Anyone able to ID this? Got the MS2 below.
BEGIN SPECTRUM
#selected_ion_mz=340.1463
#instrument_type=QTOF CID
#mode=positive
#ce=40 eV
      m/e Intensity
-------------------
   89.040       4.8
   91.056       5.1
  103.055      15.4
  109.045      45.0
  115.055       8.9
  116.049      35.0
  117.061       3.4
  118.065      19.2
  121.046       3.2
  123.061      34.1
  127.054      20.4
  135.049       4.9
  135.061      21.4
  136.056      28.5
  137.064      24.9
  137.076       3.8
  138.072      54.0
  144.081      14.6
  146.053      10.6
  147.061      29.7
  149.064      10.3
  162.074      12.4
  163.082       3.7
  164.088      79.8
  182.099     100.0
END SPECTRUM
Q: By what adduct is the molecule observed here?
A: [M+H]+
Q: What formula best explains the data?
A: C19H18FN3O2
Q: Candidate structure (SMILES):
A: N#Cc1cccc(CNC(=O)N2CCOC(c3cccc(F)c3)C2)c1
